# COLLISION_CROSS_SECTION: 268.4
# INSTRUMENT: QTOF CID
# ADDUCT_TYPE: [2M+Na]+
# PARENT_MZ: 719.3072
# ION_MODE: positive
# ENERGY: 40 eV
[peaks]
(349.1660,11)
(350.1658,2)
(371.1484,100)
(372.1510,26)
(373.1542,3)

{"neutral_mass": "348.1586", "formula": "C20H20N4O2"}
